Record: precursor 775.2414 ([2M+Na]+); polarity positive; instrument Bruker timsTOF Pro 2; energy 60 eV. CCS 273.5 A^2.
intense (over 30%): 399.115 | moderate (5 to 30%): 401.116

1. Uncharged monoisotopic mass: 376.1257
2. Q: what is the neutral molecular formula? C19H21FN2O3S
